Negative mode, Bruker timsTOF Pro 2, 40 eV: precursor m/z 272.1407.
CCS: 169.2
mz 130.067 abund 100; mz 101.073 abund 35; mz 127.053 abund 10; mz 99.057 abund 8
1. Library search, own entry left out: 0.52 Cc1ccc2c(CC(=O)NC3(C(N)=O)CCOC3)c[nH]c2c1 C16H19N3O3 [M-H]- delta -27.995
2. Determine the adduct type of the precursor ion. [M-H]-
3. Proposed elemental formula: C15H19N3O2
4. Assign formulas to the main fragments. 130.067 C9H8N-, 127.053 C5H7N2O2-, 101.073 C4H9N2O-
5. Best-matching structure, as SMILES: C(=O)(CNC(=O)Cn1cc(C)c2ccccc21)NCC
